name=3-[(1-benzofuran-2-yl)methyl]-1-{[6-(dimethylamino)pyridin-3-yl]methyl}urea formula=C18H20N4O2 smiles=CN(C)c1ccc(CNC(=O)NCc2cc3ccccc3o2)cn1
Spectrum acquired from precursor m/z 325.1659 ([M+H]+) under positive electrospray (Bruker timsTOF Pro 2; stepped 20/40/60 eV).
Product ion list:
strong (>30%): 121.076 [C7H9N2+] 178.098 [C9H12N3O+] 325.166 [C18H21N4O2+]
medium (5-30%): 93.057 [C6H7N+] 94.065 [C6H8N+] 123.092 [C7H11N2+] 134.048 [C7H6N2O+] 135.056 [C7H7N2O+] 135.092 [C8H11N2+] 152.119 [C8H14N3+] 163.074 176.082 [C9H10N3O+]
weak (<5%): 107.066 108.075 162.067 [C8H8N3O+]
CCS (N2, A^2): 170.9
